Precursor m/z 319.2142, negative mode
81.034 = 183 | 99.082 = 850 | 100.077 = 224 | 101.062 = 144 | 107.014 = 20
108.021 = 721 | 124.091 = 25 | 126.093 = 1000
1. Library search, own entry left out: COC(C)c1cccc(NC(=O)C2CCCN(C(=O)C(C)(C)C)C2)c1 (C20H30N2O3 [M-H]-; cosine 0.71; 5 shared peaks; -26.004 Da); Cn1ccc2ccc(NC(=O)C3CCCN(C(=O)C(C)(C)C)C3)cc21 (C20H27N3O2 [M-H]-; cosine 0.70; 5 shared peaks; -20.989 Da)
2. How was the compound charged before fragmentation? [M-H]-
3. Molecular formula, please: C17H28N4O2
4. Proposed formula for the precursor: C17H27N4O2-
5. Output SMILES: CC(C)n1cc(NC(=O)C2CCCN(C(=O)C(C)(C)C)C2)cn1
6. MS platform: Bruker timsTOF Pro 2
7. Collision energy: 60 eV
8. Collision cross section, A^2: 190.0
